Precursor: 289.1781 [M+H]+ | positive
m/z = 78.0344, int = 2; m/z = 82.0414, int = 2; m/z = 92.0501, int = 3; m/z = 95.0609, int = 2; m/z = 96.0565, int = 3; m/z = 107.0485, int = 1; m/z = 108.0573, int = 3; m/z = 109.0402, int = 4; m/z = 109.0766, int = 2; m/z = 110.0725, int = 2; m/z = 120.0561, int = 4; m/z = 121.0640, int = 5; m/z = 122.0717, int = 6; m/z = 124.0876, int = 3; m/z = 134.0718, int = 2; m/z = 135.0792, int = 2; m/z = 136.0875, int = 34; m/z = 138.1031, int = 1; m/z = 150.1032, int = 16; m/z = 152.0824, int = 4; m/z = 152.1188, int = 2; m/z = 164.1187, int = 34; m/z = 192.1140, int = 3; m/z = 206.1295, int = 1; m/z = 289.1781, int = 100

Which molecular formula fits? C14H20N6O
What's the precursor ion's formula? C14H21N6O+
What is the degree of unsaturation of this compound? 8
Give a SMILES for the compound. CCn1cnnc1C1CCCN(c2nccc(OC)n2)C1
Compound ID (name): 2-[3-(4-ethyl-4H-1,2,4-triazol-3-yl)piperidin-1-yl]-4-methoxypyrimidine
Which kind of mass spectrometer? Bruker timsTOF Pro 2
Which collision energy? stepped 20/40/60 eV
CCS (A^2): 164.6
